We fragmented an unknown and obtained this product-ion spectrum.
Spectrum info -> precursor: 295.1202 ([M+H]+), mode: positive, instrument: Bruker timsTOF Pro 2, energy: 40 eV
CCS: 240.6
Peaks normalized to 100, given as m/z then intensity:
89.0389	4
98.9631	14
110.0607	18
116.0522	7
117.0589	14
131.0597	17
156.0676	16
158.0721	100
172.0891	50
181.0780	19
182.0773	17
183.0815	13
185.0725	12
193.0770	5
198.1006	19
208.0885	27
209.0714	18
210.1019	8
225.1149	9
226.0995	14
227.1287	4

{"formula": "C16H14N4O2", "smiles": "Cc1noc(C)c1Cc1nc(-c2ccc3[nH]ccc3c2)no1"}
